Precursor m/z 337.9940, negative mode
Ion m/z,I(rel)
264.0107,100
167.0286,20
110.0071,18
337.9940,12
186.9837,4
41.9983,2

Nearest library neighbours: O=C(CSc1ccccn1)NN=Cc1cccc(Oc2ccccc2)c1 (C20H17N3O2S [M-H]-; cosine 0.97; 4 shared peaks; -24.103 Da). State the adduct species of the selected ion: [M-H]-. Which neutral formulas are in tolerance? C7H13ClF2N3O4PS (-2.4 ppm), C9H8ClF2N5O3S (+2.5 ppm), C10H14NO6PS2 (+3.7 ppm), C14H11Cl2N3OS (+3.8 ppm), C7H5ClF3N9S (-4.9 ppm); 54 CHNOPSFCl formulas within 5 ppm. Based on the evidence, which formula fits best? C14H11Cl2N3OS. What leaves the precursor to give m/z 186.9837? C7H5NOS. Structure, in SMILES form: O=C(CSc1ccccn1)NN=Cc1ccc(Cl)c(Cl)c1. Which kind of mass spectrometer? Orbitrap ID-X. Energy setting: NCE 20%.
